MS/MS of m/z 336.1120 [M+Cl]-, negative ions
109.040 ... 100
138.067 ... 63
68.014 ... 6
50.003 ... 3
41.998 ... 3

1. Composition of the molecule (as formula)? C16H19N3O3
2. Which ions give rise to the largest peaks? 138.067 C6H8N3O-; 109.040 C5H5N2O-; 68.014 C3H2NO-
3. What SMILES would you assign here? c1(NC(=O)N2CCc3ccc(O)cc3C2)c(C)noc1CC
4. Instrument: Orbitrap ID-X
5. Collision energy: 60% (normalized)
